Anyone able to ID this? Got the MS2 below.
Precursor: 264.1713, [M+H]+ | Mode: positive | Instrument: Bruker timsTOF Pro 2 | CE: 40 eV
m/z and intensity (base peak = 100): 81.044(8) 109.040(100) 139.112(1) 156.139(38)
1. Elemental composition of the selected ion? C14H22N3O2+
2. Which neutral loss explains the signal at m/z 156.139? C5H4N2O
3. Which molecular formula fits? C14H21N3O2
4. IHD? 6
5. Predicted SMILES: Cc1nc(C(=O)N2CCC3(CCOCC3)CC2)c[nH]1
